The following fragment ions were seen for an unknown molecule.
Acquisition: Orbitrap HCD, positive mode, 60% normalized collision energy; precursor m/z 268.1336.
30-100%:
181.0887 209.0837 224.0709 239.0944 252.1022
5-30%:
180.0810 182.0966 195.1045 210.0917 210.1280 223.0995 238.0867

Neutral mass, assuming [M+H]+: 268.1336 - 1.0073 = 267.1263 Da.
Only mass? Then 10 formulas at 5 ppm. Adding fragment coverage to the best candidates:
C9H19ClFN5O +0.4 ppm, 49%
C8H19FN5O2P +1.1 ppm, 79%
C10H17N7S -1.1 ppm, 34%
C17H17NO2 +1.5 ppm, 100%
C7H15F2N7O2 +3.0 ppm, 100%
Equal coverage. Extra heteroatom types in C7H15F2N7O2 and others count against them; C17H17NO2 stands (+1.5 ppm, RDBE 10).
Fragment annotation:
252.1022 C16H14NO2+, loss of CH4
239.0944 C15H13NO2+, loss of C2H5
238.0867 C15H12NO2+, loss of C2H6
224.0709 C14H10NO2+, loss of C3H8
209.0837 C14H11NO+, loss of C3H7O
181.0887 C13H11N+, loss of C4H7O2
180.0810 C13H10N+, loss of C4H8O2
Product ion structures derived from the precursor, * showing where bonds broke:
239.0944 *c1cccc2c1N(C)Cc1cc3c(cc1-2)OCO3
238.0867 *c1cccc2c1N(C)Cc1cc3c(cc1-2)OCO3
224.0709 *c1cccc2c1N(*)Cc1cc3c(cc1-2)OCO3
Answer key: HLY78 (C17H17NO2); SMILES CCc1cccc2c1N(C)Cc1cc3c(cc1-2)OCO3
